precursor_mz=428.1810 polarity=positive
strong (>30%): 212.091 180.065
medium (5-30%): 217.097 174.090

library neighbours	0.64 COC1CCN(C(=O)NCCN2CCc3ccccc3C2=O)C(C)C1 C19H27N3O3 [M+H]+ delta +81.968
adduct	[M+H]+
neutral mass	427.1743
formula	C22H25N3O6
fragments	217.097 C12H13N2O2+; 212.091 C10H14NO4+; 180.065 C9H10NO3+; 174.090 C11H12NO+
class	Benzenoids > Benzene and substituted derivatives > Benzoic acids and derivatives
smiles	COC(=O)c1cc(OC)c(OC)cc1NC(=O)NCCc1c[nH]c2ccc(OC)cc12
instrument	Orbitrap ID-X
collision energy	NCE 20%
